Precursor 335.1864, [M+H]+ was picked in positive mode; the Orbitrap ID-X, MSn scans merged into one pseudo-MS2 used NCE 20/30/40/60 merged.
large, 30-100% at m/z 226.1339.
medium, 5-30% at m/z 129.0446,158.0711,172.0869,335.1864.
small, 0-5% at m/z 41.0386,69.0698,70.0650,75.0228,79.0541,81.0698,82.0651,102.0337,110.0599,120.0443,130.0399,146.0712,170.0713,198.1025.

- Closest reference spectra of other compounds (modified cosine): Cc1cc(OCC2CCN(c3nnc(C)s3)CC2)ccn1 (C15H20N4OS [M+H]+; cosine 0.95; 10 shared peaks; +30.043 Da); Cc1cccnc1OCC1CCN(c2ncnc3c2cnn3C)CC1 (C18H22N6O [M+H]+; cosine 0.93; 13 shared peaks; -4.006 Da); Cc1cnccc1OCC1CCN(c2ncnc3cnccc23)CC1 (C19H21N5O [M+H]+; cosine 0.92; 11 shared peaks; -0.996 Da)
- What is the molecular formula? C20H22N4O
- Hydrogen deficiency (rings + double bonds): 12
- In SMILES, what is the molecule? Cc1cccnc1OCC1CCN(c2ncnc3ccccc23)CC1
